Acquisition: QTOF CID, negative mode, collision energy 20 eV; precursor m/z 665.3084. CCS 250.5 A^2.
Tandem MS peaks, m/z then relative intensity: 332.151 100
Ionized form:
[2M-H]-
Give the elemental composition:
C18H23NO5
Fragment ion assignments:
332.151 C18H22NO5-
